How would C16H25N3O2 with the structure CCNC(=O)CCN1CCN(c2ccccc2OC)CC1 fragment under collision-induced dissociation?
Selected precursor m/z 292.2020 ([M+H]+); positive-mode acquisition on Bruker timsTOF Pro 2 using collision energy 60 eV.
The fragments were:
	77.040 | 30 (C6H5+)
	106.066 | 31 (C7H8N+)
	107.050 | 29 (C7H7O+)
	120.045 | 47 (C7H6NO+)
	131.061 | 37
	132.045 | 22 (C8H6NO+)
	133.053 | 22 (C8H7NO+)
	134.061 | 84 (C8H8NO+)
	160.066 | 34
	175.088 | 100 (C10H11N2O+)
	189.103 | 29 (C11H13N2O+)
	190.111 | 93 (C11H14N2O+)
